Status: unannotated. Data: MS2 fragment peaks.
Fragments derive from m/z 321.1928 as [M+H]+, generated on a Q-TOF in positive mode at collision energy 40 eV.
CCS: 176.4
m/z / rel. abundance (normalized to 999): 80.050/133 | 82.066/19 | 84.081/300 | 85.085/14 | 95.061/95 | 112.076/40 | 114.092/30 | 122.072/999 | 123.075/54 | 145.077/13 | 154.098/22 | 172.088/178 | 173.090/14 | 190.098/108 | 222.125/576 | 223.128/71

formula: C16H24N4O3
smiles: COC1CC(C(=O)N2CCCC2)N(Cc2noc(C3CC3)n2)C1
